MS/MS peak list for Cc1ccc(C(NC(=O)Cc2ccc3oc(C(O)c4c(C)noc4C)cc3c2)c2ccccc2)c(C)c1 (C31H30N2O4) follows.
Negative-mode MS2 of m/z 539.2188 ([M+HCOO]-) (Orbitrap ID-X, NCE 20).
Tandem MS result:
493.211 100
44.998 45
256.096 9
